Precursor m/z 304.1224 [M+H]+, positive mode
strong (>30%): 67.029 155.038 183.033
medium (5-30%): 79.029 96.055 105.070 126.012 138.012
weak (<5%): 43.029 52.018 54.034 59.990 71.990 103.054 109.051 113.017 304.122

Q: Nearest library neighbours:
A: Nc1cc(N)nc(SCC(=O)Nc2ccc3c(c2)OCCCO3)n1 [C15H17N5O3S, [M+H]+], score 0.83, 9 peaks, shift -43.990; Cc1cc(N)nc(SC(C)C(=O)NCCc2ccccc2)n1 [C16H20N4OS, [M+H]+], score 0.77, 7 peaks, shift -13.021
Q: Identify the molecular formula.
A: C14H17N5OS
Q: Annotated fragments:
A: 183.033 C6H7N4OS+, 155.038 C5H7N4S+, 126.012 C4H4N3S+, 105.070 C8H9+, 79.029 C4H3N2+
Q: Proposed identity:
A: 2-[(4,6-diaminopyrimidin-2-yl)sulfanyl]-N-(1-phenylethyl)acetamide
Q: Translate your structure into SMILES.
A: CC(NC(=O)CSc1nc(N)cc(N)n1)c1ccccc1
Q: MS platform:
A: Orbitrap ID-X, MSn scans merged into one pseudo-MS2
Q: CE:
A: stepped or merged NCE 15/20/40/60
